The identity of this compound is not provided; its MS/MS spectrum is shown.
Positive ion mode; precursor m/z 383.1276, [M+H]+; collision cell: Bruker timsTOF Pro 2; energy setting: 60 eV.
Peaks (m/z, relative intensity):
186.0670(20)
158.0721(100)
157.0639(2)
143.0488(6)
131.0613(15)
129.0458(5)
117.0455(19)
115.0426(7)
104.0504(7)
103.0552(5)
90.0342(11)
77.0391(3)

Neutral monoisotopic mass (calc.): 382.1197
Which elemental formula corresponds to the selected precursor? C20H20ClN4O2+
Peak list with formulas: 186.0670 C10H8N3O+; 158.0721 C9H8N3+; 90.0342 C6H4N+
Assign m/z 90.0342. C6H4N+
Are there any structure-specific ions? 77.0391 = phenyl
Provide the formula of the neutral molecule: C20H19ClN4O2
From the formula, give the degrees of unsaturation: 13
Best-matching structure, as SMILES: Cn1cnc(-c2ccc(C(=O)N3CCOC(c4ccccc4Cl)C3)cc2)n1
